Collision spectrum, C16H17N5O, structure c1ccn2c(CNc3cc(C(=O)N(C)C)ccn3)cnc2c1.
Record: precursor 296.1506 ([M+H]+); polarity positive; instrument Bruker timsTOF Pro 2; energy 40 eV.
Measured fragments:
strong (>30%): 119.061 [C7H7N2+] 131.061 [C8H7N2+]
medium (5-30%): 78.034 [C5H4N+] 149.072 [C8H9N2O+] 178.098 [C9H12N3O+] 202.098
weak (<5%): 107.061 [C6H7N2+] 121.076 [C7H9N2+] 145.076 159.056 [C9H7N2O+] 192.114 223.098 [C13H11N4+]
Ion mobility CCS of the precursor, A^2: 175.4
